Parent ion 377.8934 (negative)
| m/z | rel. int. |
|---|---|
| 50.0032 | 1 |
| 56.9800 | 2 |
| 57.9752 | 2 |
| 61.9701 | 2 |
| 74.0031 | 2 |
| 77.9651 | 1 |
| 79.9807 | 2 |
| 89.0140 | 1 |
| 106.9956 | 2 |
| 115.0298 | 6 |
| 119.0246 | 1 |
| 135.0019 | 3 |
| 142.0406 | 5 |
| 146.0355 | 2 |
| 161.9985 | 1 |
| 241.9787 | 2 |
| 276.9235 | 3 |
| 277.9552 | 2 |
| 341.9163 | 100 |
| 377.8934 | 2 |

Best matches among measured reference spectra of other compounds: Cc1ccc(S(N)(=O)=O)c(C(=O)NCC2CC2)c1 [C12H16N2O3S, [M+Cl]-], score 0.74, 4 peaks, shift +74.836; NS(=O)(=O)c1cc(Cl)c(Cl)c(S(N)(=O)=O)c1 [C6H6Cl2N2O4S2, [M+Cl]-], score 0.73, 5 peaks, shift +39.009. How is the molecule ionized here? [M-H]-. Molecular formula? C8H8Cl3N3O4S2. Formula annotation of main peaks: 341.9163 C8H6Cl2N3O4S2-. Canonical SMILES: Nc1cc(C(Cl)=C(Cl)Cl)c(S(N)(=O)=O)cc1S(N)(=O)=O. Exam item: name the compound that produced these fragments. Clorsulon. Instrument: Orbitrap ID-X, MSn scans merged into one pseudo-MS2. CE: NCE 15/20/40/60 merged.
